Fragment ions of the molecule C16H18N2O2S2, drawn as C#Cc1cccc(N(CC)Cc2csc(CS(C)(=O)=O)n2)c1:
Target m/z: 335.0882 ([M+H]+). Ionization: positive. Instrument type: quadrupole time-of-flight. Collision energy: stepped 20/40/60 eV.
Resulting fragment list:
mz,intensity
256.1029,100
111.0145,75
255.0954,63
189.9998,48
335.0891,42
110.0066,34
227.0638,34
130.0661,17
Ion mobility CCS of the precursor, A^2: 174.1
